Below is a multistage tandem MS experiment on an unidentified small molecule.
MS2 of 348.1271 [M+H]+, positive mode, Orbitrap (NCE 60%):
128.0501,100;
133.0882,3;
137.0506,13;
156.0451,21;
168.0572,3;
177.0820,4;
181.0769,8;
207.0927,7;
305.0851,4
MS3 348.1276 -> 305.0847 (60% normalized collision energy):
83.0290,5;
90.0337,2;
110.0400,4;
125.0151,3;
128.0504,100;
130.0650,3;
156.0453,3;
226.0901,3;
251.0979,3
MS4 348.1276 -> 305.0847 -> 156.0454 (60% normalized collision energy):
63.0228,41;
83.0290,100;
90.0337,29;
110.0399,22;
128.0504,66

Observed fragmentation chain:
C18H20ClFN3O+ -(C2H5N)-> C16H15ClFN2O+ -(C6H9ClFN)-> C10H6NO+
Q: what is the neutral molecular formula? C18H19ClFN3O
Can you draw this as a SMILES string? Cc1cc(C(=O)N2CCN(c3cc(Cl)ccc3C)CC2)ncc1F
